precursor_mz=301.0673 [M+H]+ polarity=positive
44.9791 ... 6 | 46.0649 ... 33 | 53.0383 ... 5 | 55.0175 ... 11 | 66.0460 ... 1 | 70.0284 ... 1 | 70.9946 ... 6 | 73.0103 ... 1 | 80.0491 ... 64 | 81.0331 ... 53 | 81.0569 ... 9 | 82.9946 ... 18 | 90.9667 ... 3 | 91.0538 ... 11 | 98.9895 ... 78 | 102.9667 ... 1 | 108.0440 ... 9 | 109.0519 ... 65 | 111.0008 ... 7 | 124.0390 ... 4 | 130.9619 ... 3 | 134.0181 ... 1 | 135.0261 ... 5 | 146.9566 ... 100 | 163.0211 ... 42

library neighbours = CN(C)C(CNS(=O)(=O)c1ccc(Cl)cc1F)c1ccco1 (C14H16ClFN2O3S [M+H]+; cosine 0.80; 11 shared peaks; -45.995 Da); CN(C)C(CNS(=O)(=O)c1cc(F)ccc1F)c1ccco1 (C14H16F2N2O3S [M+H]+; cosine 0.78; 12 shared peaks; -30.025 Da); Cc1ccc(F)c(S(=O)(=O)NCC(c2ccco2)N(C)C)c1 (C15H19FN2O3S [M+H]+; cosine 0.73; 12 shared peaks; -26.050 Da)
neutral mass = 300.0602
formula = C12H16N2O3S2
fragments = 146.9566 C4H3O2S2+, 109.0519 C6H7NO+, 80.0491 C5H6N+
smiles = CN(C)C(CNS(=O)(=O)c1cccs1)c1ccco1
instrument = Orbitrap ID-X
collision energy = NCE 60%
